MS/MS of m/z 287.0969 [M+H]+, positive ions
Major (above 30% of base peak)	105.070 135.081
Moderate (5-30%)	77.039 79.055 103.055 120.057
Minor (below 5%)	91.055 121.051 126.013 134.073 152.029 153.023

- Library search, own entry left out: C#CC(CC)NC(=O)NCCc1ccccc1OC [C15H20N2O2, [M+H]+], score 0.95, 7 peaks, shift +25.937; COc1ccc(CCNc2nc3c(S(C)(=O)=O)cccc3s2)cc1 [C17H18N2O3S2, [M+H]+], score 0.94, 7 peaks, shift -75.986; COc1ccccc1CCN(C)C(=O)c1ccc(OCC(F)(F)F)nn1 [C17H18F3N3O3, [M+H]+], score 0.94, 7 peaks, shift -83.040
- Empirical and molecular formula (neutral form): C14H14N4OS
- Name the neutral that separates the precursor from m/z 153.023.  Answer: C9H10O
- Can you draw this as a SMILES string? COc1ccc(CCSc2nc3ncccn3n2)cc1
- Known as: 2-{[2-(4-methoxyphenyl)ethyl]sulfanyl}-[1,2,4]triazolo[1,5-a]pyrimidine
- Which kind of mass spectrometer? Bruker timsTOF Pro 2
- Collision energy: 40 eV
- Collision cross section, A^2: 156.3
